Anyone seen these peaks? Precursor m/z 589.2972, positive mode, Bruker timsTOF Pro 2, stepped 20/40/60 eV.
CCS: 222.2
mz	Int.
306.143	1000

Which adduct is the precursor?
[2M+Na]+
Molecular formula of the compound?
C13H21N3O4
Q: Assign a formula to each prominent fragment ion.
306.143 C13H21N3NaO4+
What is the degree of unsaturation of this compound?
5
